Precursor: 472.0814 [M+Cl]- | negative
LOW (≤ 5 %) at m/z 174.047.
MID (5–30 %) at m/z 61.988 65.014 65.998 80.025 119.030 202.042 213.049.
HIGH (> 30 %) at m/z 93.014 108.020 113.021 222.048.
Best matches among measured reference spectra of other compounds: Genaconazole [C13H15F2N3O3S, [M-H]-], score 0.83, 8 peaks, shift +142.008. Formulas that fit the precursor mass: C22H17F2N5OS (-0.4 ppm), C17H29ClN3O2PS2 (-1.7 ppm), C19H30Cl2NO2PS (+1.8 ppm), C19H24ClN5OS2 (+2.1 ppm); 121 CHNOPSFCl formulas within 5 ppm. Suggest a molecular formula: C22H17F2N5OS. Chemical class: Phenylpropanes. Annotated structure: CC(c1nc(-c2ccc(C#N)cc2)cs1)C(O)(Cn1cncn1)c1cc(F)ccc1F. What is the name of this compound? Isavuconazole. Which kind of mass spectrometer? Orbitrap ID-X, MSn scans merged into one pseudo-MS2. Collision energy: stepped or merged NCE 15/20/40/60.
